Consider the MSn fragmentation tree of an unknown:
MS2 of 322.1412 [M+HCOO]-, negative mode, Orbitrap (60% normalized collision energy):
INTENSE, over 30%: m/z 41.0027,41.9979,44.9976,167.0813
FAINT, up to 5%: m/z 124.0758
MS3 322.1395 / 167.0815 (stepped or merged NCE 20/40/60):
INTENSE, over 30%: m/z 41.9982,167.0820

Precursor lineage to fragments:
C15H20N3O5-, minus C7H9NO3 gives C8H11N2O2-
Best-fit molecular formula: C14H19N3O3
Give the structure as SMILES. NC(=O)C1(NC(=O)c2cc(C3CC3)no2)CCCCC1
